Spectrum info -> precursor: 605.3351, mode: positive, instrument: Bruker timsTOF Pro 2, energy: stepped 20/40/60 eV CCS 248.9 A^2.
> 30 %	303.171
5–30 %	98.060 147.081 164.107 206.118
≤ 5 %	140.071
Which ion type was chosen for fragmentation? [2M+H]+. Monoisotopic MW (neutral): 302.1630. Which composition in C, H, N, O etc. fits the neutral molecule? C17H22N2O3. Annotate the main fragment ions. 303.171 C17H23N2O3+, 147.081 C10H11O+, 98.060 C5H8NO+. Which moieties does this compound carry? amide, lactam, benzene ring. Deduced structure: Cc1cccc2c1OCC(NC(=O)CC1CCCC(=O)N1)C2. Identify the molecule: N-(8-methyl-3,4-dihydro-2H-1-benzopyran-3-yl)-2-(6-oxopiperidin-2-yl)acetamide.
